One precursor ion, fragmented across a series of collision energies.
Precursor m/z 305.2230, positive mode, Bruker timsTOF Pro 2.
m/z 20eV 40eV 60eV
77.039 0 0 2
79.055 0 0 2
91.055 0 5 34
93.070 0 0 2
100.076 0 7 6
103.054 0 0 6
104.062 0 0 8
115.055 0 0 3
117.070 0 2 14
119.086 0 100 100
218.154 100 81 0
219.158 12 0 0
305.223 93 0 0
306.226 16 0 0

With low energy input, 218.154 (C14H20NO+) is the prominent product ion; with high energy input, 119.086 (C9H11+) is.
Adduct: [M+H]+. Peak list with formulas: 218.154 C14H20NO+; 119.086 C9H11+; 117.070 C9H9+; 91.055 C7H7+. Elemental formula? C18H28N2O2. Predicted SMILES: CCc1ccc(CC(=O)NC(C)CCN2CCOCC2)cc1.
